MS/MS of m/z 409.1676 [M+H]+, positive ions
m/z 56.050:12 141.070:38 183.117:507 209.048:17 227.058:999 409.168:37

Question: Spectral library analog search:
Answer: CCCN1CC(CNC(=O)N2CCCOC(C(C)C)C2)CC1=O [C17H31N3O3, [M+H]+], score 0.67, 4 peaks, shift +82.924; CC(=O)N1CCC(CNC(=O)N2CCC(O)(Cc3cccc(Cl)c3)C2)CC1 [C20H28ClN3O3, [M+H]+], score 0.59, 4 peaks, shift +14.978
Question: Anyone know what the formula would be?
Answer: C24H25ClN2O2
Question: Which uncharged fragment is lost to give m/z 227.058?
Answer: C14H14
Question: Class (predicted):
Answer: Naphthalenes
Question: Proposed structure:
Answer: CC(C)(Cc1ccc2ccccc2c1)NCC(O)COc1cccc(Cl)c1C#N
Question: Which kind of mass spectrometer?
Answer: Orbitrap ID-X
Question: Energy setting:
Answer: 20% (normalized)
